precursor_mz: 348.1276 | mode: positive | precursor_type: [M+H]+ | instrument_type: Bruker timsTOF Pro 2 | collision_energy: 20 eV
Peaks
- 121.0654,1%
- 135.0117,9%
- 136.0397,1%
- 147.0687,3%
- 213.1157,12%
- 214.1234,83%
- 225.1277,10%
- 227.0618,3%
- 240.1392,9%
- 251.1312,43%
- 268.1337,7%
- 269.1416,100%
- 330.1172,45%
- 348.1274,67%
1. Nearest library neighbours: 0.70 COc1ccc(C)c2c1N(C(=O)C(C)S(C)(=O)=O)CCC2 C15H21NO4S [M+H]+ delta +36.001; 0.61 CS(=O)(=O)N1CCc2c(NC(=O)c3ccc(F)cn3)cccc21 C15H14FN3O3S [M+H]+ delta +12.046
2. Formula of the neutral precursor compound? C18H21NO4S
3. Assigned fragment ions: 330.1172 C18H20NO3S+; 269.1416 C17H19NO2+; 268.1337 C17H18NO2+; 240.1392 C16H18NO+; 214.1234 C14H16NO+; 147.0687 C9H9NO+; 135.0117 C4H7O3S+
4. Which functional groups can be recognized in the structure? amide; sulfone; benzene ring
5. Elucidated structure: Cc1cc(C)cc(Oc2ccc(NC(=O)C(C)S(C)(=O)=O)cc2)c1
